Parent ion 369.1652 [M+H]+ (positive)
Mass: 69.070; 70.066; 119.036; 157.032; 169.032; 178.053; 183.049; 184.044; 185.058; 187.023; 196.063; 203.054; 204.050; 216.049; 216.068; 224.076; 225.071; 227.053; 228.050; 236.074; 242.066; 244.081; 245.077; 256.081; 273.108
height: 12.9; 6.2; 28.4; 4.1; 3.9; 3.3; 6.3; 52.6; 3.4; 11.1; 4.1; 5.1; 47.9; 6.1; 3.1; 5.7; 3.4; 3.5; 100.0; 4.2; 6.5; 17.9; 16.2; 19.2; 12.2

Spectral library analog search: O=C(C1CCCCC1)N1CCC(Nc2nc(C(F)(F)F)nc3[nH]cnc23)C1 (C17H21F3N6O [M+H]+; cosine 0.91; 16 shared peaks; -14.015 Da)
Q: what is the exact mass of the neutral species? 368.1572
Which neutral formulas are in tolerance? C16H19F3N6O (+1.8 ppm), C13H21ClN10O (-2.5 ppm), C14H24F3N4O2P (-2.6 ppm), C18H28N2O2S2 (-3.5 ppm), C17H25ClN4O3 (-9.8 ppm); 81 CHNOPSFCl formulas within 10 ppm
Proposed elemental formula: C16H19F3N6O
Assign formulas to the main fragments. 256.081 C10H9F3N5+; 244.081 C9H9F3N5+; 228.050 C8H5F3N5+; 204.050 C6H5F3N5+; 69.070 C5H9+
Tentative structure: FC(F)(F)c1nc(NC2CCN(C(=O)C3CCCC3)C2)c2nc[nH]c2n1
Compound: N-(1-cyclopentanecarbonylpyrrolidin-3-yl)-2-(trifluoromethyl)-9H-purin-6-amine
MS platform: Bruker timsTOF Pro 2
Collision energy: 60 eV
CCS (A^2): 177.2
